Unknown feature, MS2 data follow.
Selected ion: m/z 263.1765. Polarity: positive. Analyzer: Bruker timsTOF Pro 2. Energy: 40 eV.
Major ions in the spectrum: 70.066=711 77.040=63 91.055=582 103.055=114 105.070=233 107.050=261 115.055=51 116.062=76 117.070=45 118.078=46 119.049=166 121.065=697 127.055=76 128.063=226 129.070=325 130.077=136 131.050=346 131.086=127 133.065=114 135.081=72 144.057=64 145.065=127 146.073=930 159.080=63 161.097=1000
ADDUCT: [M+H]+
FORMULA: C15H22N2O2
SMILES: C1(c2ccc(OC)cc2)CCCN1C(=O)NCCC
